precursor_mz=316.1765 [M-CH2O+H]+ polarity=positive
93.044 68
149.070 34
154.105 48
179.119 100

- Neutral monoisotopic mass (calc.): 345.1801
- Candidate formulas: C17H31NO2S2 (+0.5 ppm), C17H23N5O3 (-0.9 ppm), C9H25ClFN9O2 (-1.7 ppm), C17H26ClF2N3 (+4.2 ppm), C10H28N5O6P (+6.0 ppm); 37 CHNOPSFCl formulas within 10 ppm
- Proposed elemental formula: C17H23N5O3
- Major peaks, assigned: 179.119 C10H15N2O+; 149.070 C8H9N2O+; 93.044 C5H5N2+
- Note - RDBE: 9
- Canonical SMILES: CCn1c(C)cc(C(=O)N2CC3COCC3(c3nnc(N)o3)C2)c1C
- Which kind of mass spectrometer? Bruker timsTOF Pro 2
- Which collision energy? 40 eV
- Collision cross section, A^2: 173.5
